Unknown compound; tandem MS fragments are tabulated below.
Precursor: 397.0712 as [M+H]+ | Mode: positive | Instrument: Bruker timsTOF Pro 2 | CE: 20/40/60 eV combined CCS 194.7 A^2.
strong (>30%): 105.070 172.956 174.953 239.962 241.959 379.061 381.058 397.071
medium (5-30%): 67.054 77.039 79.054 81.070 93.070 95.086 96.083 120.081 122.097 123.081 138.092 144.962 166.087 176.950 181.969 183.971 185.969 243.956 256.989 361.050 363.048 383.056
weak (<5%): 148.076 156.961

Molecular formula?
C18H18Cl2N2O4
Top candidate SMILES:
O=C(O)CCC1CCN(C(=O)c2cc(-c3c(Cl)cccc3Cl)on2)CC1
